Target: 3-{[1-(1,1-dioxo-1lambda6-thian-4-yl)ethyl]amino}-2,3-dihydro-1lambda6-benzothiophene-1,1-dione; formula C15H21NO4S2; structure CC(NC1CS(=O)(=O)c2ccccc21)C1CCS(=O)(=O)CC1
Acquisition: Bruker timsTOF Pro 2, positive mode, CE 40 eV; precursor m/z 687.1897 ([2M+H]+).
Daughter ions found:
161.0635 20 C7H13O2S+
167.0163 4 C8H7O2S+
178.0875 11
178.0927 7
344.0997 100 C15H22NO4S2+
CCS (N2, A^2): 238.2
